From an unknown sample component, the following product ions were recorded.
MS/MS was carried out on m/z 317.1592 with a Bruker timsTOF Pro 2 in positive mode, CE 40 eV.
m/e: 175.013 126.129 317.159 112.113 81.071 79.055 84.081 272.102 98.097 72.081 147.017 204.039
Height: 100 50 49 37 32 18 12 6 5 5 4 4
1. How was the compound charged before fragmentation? [M+H]+
2. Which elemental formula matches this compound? C14H19F3N4O
3. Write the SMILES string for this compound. CCN1CCCCC1CNC(=O)c1cnc(C(F)(F)F)nc1
